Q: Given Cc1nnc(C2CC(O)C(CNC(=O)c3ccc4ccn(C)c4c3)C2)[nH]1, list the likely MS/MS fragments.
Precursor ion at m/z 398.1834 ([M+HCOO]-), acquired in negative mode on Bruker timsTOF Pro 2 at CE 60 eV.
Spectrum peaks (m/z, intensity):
ms2 = [(82.0399, 32, "C3H4N3-"), (146.0726, 33, "C8H8N3-"), (148.0885, 100, "C8H10N3-"), (150.1034, 15, "C8H12N3-"), (160.0883, 79, "C9H10N3-"), (161.0609, 15), (173.0734, 35, "C10H9N2O-"), (176.0828, 95, "C9H10N3O-")]
